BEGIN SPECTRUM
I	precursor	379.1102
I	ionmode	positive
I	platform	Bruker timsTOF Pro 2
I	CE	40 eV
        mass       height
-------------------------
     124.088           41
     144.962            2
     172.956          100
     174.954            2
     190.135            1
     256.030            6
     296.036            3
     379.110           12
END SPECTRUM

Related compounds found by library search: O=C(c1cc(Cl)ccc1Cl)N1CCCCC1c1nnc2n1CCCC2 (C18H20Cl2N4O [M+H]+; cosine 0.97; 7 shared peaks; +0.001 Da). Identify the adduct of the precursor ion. [M+H]+. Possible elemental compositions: C13H20ClFN6O2S (-3.1 ppm), C18H20Cl2N4O (+4.0 ppm), C16H21F3N2OS2 (-4.8 ppm); 156 CHNOPSFCl formulas within 10 ppm. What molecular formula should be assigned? C18H20Cl2N4O. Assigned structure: O=C(c1ccc(Cl)cc1Cl)N1CCCCC1c1nnc2n1CCCC2.
